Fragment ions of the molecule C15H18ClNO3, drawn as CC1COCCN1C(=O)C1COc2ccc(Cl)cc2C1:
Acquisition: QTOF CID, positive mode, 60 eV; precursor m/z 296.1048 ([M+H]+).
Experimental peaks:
30-100%: m/z 77.0389 [C6H5+]; 103.0548 [C8H7+]; 132.0575
5-30%: m/z 102.0921 [C5H12NO+]; 131.0498 [C9H7O+]; 139.0316 [C8H8Cl+]
0-5%: m/z 70.0292 [C3H4NO+]; 84.0811 [C5H10N+]; 102.0469 [C8H6+]; 141.0103 [C7H6ClO+]; 167.0263 [C9H8ClO+]
CCS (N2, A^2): 166.8
